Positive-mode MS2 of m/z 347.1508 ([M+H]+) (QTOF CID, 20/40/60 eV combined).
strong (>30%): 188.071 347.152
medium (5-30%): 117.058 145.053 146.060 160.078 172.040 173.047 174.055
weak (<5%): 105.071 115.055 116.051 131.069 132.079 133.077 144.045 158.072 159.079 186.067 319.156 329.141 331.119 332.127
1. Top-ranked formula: C20H18N4O2
2. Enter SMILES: CC1(C)C(=O)Nc2ccc(C(=O)Nc3ccc(-c4c[nH]cn4)cc3)cc21
